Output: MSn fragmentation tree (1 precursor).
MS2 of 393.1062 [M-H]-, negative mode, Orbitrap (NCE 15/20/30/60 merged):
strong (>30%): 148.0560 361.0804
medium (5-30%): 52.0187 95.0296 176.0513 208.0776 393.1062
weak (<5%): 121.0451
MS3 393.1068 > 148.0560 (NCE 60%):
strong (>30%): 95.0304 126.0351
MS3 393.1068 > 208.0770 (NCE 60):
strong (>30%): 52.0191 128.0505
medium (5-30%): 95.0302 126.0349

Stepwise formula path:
C19H16F3N2O4- -(C10H9F2NO4)-> C9H7FN-
C19H16F3N2O4- -(C5H6F3NO3)-> C14H10NO-
formula: C19H17F3N2O4
smiles: COC(=O)N1CCc2ccc(F)cc2C1C(=O)Nc1cccc(OC(F)F)c1
